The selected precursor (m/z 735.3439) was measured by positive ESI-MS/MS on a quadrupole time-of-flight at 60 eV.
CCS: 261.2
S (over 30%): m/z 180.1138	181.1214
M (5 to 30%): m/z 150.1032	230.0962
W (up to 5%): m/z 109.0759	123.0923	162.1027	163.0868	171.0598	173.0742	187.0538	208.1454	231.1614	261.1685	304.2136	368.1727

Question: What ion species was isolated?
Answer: [2M+H]+
Question: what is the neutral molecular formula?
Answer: C16H25N5O3S
Question: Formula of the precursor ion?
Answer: C32H51N10O6S2+
Question: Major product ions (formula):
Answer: 187.0538 C7H11N2O2S+, 180.1138 C9H14N3O+, 163.0868 C9H11N2O+, 150.1032 C8H12N3+, 109.0759 C6H9N2+
Question: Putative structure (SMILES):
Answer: CCn1cc(C2CN(S(=O)(=O)c3cn(CC(C)C)cn3)CCO2)cn1
